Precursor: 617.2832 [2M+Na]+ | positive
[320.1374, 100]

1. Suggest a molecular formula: C17H19N3O2
2. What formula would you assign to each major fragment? 320.1374 C17H19N3NaO2+
3. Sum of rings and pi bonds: 10
4. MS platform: Bruker timsTOF Pro 2
5. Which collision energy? 20 eV
6. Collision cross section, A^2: 274.9
